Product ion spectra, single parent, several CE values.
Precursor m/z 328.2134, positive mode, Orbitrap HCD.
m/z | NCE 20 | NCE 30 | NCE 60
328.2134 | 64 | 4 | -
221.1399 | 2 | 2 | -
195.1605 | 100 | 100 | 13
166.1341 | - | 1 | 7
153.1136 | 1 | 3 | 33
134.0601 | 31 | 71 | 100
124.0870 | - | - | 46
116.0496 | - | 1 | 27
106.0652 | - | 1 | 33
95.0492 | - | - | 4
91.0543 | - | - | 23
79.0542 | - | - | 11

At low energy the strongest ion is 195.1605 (C10H19N4+), but at high energy 134.0601 (C8H8NO+) outgrows it.
Adduct: [M+H]+
Formula: C18H25N5O
Smiles: CNc1ccccc1C(=O)N1CCCC(c2nncn2C(C)C)C1
